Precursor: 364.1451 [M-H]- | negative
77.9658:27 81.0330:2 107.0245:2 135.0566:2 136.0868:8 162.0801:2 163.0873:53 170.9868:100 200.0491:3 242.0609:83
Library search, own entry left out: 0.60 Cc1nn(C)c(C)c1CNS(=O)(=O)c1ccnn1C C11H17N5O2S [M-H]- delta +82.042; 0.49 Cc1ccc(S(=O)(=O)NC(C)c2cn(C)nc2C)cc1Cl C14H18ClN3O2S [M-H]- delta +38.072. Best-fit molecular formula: C16H23N5O3S. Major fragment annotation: 242.0609 C9H12N3O3S-; 170.9868 C5H3N2O3S-; 163.0873 C9H11N2O-. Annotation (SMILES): CC(C)C(NS(=O)(=O)c1c[nH]c(C(=O)N2CCCC2)c1)c1ncc[nH]1. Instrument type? Bruker timsTOF Pro 2. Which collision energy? 40 eV. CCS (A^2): 185.2.
